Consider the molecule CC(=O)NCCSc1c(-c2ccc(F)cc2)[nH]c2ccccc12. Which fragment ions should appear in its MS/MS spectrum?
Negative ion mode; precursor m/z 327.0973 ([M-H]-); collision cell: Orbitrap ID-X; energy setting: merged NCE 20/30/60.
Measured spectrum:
Intense (30-100%): m/z 241.035
Moderate (5-30%): m/z 240.027	242.043	327.095
Faint (0-5%): m/z 210.071
